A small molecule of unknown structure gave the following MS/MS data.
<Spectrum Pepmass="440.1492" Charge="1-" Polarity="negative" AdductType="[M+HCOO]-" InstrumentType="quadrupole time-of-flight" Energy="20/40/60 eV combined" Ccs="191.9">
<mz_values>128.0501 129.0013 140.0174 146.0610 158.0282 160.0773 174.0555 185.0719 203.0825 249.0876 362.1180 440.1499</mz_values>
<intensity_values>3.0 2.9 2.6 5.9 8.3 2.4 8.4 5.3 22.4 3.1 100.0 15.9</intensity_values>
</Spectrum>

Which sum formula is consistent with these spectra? C18H25N3O5S. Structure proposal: c1ccc(CCNC(=O)N2CC3C(OC)CS(=O)(=O)C3C2)cc1C(=O)NC.
